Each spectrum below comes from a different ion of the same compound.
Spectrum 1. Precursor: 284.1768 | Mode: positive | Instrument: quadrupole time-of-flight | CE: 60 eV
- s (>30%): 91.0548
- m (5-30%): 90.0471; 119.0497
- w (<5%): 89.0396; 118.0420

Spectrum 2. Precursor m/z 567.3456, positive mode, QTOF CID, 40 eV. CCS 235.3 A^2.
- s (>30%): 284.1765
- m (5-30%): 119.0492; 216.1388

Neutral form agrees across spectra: 283.1695 from 284.1768 as [M+H]+, 283.1692 from 567.3456 as [2M+H]+.
Formula: C17H21N3O
Fragments: from the [2M+H]+ precursor, 284.1765 C17H22N3O+, 216.1388 C14H18NO+, 119.0492 C8H7O+
Name: 1-({3-[2-(propan-2-yl)azetidine-1-carbonyl]phenyl}methyl)-1H-imidazole
Smiles: CC(C)C1CCN1C(=O)c1cccc(Cn2ccnc2)c1
